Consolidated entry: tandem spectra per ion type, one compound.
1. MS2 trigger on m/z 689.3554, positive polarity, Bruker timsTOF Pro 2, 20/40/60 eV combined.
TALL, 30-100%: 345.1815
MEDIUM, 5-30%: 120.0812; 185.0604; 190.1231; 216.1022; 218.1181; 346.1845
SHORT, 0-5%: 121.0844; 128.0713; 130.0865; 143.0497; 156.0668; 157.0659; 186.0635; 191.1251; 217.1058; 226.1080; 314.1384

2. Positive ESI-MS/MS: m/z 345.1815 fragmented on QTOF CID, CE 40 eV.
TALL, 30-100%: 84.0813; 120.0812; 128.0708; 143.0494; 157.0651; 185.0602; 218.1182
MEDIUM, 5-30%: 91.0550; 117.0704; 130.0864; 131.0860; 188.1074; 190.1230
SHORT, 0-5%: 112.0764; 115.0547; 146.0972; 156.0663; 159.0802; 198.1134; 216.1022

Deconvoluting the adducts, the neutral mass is 344.1741 from 689.3554 as [2M+H]+; 344.1742 from 345.1815 as [M+H]+.
Candidate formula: C19H24N2O4
Annotate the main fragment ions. from the [M+H]+ precursor, 157.0651 C11H9O+; 143.0494 C10H7O+; 128.0708 C6H10NO2+; 120.0812 C8H10N+; 84.0813 C5H10N+
2D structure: c1ccc(C2C(C(=O)N3CCCC(C(=O)O)C3)CCC(=O)N2C)cc1
